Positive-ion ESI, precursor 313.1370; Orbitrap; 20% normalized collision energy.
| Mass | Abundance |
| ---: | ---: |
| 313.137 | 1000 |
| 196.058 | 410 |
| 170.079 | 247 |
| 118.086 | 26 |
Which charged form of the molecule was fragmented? [M+H]+
Which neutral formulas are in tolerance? C12H19F3N2O4 (+0.1 ppm), C13H15F3N6 (-4.2 ppm), C12H23Cl2FN4 (+4.3 ppm), C9H21ClN6O4 (-5.0 ppm); 17 CHNOPSFCl formulas within 5 ppm
Neutral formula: C12H19F3N2O4
Assign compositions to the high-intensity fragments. 196.058 C7H9F3NO2+, 170.079 C6H11F3NO+
Loss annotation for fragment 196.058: C5H11NO2
Tentative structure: O=C(NCC1COCCO1)N1CCC(O)(C(F)(F)F)CC1
